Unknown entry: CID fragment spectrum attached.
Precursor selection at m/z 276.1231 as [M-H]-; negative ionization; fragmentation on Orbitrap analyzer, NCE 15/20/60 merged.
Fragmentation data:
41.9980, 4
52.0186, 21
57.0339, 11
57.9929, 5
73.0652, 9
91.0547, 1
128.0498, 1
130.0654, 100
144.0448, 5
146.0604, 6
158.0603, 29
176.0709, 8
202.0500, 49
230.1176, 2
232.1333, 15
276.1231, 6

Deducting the [M-H]- adduct from the precursor gives 276.1231 + 1.0073 = 277.1304 Da.
At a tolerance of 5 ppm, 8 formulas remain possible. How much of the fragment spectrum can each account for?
C8H16FN7O3 +1.8 ppm, 81%
C6H18F3N7S +2.6 ppm, 57%
C15H19NO4 -3.7 ppm, 88%
In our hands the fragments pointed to C15H19NO4: -3.7 ppm, RDBE 7.
With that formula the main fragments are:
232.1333 C14H18NO2-, loss of carbon dioxide (CO2)
202.0500 C11H8NO3-, loss of C4H10O
158.0603 C10H8NO-, loss of C5H10O3
130.0654 C9H8N-, loss of C6H10O4
73.0652 C4H9O-, loss of C11H9NO3
57.0339 C3H5O-, loss of C12H13NO3
52.0186 C3H2N-, loss of C12H16O4
Final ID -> CC(C)(C)OC(=O)NC1(C(=O)O)CCc2ccccc21 | C15H19NO4
